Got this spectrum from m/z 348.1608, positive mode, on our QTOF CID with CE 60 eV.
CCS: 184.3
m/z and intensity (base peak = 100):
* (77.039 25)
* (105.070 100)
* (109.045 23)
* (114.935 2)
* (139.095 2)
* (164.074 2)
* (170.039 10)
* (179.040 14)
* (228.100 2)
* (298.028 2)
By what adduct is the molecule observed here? [M+Na]+. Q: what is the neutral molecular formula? C17H27NO3S. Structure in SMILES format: C1CC(OCC(C)C)CCN1S(=O)(=O)Cc1cccc(C)c1. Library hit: 1-[(3-methylphenyl)methanesulfonyl]-4-(2-methylpropoxy)piperidine.
